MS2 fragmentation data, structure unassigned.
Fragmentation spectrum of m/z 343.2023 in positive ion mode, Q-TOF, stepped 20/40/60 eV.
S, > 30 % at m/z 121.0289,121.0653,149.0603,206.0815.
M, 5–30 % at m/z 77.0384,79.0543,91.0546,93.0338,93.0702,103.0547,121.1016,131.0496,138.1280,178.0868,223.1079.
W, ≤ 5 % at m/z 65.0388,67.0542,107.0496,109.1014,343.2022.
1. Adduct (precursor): [M+H]+
2. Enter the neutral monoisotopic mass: 342.1943
3. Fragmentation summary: 206.0815 C11H12NO3+; 149.0603 C9H9O2+; 121.0653 C8H9O+; 121.0289 C7H5O2+; 93.0702 C7H9+
4. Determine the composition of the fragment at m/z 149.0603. C9H9O2+
5. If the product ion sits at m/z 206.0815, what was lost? C9H15N
6. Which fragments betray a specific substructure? 77.0384 = phenyl
7. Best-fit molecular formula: C20H26N2O3
8. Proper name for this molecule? N-(2-{1-cyclopropyl-2-azaspiro[3.3]heptan-2-yl}-2-oxoethyl)-2-ethoxybenzamide
9. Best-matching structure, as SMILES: CCOc1ccccc1C(=O)NCC(=O)N1CC2(CCC2)C1C1CC1
